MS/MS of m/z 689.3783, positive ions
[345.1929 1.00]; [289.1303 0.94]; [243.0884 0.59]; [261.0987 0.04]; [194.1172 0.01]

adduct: [2M+H]+
formula: C18H24N4O3
fragments: 345.1929 C18H25N4O3+; 289.1303 C14H17N4O3+; 261.0987 C12H13N4O3+; 243.0884 C12H11N4O2+
smiles: CCOC(=O)c1cccc(N(CC)C(=O)c2ncn(C(C)(C)C)n2)c1
name: ethyl 3-(N-ethyl-1-tert-butyl-1H-1,2,4-triazole-3-amido)benzoate
instrument: Bruker timsTOF Pro 2
collision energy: 20/40/60 eV combined
ccs: 270.0
